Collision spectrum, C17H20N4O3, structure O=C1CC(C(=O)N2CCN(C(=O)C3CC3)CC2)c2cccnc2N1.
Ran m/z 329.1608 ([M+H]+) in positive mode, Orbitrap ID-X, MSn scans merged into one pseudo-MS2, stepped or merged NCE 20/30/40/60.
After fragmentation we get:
strong (above 30% of base peak)	69.0335 [C4H5O+] 147.0554 [C8H7N2O+] 261.1346 [C13H17N4O2+] 329.1608 [C17H21N4O3+]
medium (5-30%)	87.0917 [C4H11N2+] 104.0495 [C7H6N+] 133.0635 [C7H7N3+] 146.0713 [C8H8N3+] 160.0869 [C9H10N3+] 172.0872 [C10H10N3+] 175.0504 [C9H7N2O2+] 202.1216
